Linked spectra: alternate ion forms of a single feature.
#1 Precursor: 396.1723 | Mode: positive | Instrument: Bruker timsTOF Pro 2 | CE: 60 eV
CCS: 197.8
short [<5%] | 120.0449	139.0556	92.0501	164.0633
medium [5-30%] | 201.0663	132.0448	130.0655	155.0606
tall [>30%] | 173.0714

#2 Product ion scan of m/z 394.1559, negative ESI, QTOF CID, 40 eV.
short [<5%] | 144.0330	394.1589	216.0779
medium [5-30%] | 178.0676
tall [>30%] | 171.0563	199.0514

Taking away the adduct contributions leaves 395.1650 from 396.1723 as [M+H]+, 395.1632 from 394.1559 as [M-H]-.
FORMULA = C22H22FN3O3
FRAGMENTS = from the [M-H]- precursor, 216.0779 C11H10N3O2-; 199.0514 C11H7N2O2-; 178.0676 C10H9FNO-; 171.0563 C10H7N2O-; 144.0330 C8H4N2O-
SMILES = COc1ccc(C2CCCN2C(=O)CCc2nc3ccccc3c(=O)[nH]2)cc1F
NAME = 2-{3-[2-(3-fluoro-4-methoxyphenyl)pyrrolidin-1-yl]-3-oxopropyl}-3,4-dihydroquinazolin-4-one
